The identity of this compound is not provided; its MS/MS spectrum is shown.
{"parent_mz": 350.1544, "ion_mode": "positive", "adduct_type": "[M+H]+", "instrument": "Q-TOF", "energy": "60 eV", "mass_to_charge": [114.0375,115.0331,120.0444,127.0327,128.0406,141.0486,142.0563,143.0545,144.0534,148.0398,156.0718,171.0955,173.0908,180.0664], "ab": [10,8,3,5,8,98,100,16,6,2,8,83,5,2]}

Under [M+H]+, neutral M equals 350.1544 - 1.0073 = 349.1471 Da.
Formula: C17H23N3O3S, +3.2 ppm, RDBE 8 (one of 58 candidates at 10 ppm).
Here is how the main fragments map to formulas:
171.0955 C8H15N2S+, loss of C9H9NO3
156.0718 C7H12N2S+, loss of C10H12NO3
142.0563 C6H10N2S+, loss of C11H14NO3
141.0486 C6H9N2S+, loss of C11H15NO3
120.0444 C7H6NO+, loss of C10H18N2O2S
115.0331 C4H7N2S+, loss of C13H17NO3
114.0375 C5H8NS+, loss of C12H16N2O3
The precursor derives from methyl 5-{[4-(butan-2-yl)-1,3-thiazol-2-yl](methyl)carbamoyl}-2,4-dimethyl-1H-pyrrole-3-carboxylate (C17H23N3O3S), SMILES CCC(C)c1csc(N(C)C(=O)c2[nH]c(C)c(C(=O)OC)c2C)n1.
